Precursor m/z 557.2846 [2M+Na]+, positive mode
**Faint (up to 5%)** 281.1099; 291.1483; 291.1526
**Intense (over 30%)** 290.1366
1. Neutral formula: C14H21NO4
2. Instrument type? Bruker timsTOF Pro 2
3. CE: 20 eV
4. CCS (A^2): 232.2
